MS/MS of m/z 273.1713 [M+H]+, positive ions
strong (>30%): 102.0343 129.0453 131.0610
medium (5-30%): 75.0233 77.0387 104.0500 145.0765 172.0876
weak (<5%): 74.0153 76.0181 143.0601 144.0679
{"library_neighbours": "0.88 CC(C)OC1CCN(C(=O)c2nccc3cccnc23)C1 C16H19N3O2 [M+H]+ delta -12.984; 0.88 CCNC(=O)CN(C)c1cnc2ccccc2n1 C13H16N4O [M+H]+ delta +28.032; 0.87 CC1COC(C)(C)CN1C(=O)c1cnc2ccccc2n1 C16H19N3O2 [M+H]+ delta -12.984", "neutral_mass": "272.1637", "formula": "C15H20N4O", "fragments": "131.0610 C8H7N2+; 129.0453 C8H5N2+; 77.0387 C6H5+", "diagnostic_ions": "77.0387 = phenyl", "groups": "amide; benzene ring", "name": "N-tert-butyl-2-[methyl(quinoxalin-2-yl)amino]acetamide", "smiles": "CN(CC(=O)NC(C)(C)C)c1cnc2ccccc2n1", "instrument": "Bruker timsTOF Pro 2", "collision_energy": "60 eV", "ccs": "167.5"}
